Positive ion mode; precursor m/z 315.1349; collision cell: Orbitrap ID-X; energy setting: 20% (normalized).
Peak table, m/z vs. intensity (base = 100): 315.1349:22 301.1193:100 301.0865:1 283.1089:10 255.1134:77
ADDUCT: [M+H]+
NEUTRAL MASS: 314.1267
FORMULA: C17H18N2O4
NEUTRAL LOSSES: CH4O (methanol) to 283.1089
SMILES: CCc1c(C(=O)OC)ncc2[nH]c3cc(OC)c(OC)cc3c12
NAME: DMCM
